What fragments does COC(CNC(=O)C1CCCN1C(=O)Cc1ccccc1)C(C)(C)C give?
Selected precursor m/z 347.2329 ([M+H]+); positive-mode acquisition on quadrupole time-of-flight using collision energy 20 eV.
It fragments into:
70.065, 160 C4H8N+; 143.118, 45 C7H15N2O+; 179.063, 90; 181.059, 35; 188.107, 1000 C12H14NO+; 216.102, 944 C13H14NO2+; 229.192, 73 C12H25N2O2+; 233.128, 21 C13H17N2O2+; 315.207, 114 C19H27N2O2+; 347.233, 121 C20H31N2O3+
